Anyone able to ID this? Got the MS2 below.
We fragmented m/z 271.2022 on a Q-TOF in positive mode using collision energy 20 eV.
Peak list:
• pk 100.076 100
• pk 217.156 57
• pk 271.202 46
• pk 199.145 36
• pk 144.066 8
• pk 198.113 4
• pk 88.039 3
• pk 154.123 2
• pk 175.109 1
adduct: [M+H]+
diagnostic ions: 100.076 = methylene-morpholinium
formula: C14H26N2O3
smiles: CC(C)N(C)C(=O)N1CCOC(COCC2CC2)C1
